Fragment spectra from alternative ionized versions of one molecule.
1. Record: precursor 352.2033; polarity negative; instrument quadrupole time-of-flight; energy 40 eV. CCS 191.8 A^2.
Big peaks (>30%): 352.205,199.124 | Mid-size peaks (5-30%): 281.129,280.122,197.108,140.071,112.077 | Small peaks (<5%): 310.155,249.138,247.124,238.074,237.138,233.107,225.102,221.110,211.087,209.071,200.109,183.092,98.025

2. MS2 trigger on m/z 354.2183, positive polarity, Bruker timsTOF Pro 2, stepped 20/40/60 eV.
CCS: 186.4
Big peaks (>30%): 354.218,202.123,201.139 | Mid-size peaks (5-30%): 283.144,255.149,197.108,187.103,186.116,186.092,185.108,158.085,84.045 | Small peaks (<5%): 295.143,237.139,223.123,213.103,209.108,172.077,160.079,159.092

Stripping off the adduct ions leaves 353.2106 from 352.2033 as [M-H]-, 353.2110 from 354.2183 as [M+H]+.
{"formula": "C21H27N3O2", "fragments": "from the [M+H]+ precursor, 283.144 C17H19N2O2+; 255.149 C16H19N2O+; 201.139 C13H17N2+; 186.116 C12H14N2+; 185.108 C12H13N2+", "name": "N-[2-methyl-3-(propan-2-yl)quinolin-4-yl]-5-oxo-1-(propan-2-yl)pyrrolidine-3-carboxamide", "smiles": "CC(C)N1CC(C(=O)Nc2c(C(C)C)c(C)nc3ccccc23)CC1=O"}
